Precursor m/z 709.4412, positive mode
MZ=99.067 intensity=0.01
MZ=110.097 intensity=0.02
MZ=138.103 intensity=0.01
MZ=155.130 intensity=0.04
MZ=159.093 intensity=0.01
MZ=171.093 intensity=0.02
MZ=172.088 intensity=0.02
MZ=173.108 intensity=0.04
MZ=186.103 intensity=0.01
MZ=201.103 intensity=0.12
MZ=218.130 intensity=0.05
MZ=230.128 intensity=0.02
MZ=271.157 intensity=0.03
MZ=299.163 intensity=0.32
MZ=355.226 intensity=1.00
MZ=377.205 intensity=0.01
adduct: [2M+H]+
neutral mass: 354.2168
formula: C19H26N6O
fragments: 355.226 C19H27N6O+, 299.163 C15H19N6O+, 201.103 C12H13N2O+
rdbe: 10
smiles: N(Cc1cn(C(C)(C)C)nn1)C1CC(=O)N(C2CC2)C1c1cccnc1
instrument: Bruker timsTOF Pro 2
collision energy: 20/40/60 eV combined
ccs: 269.1
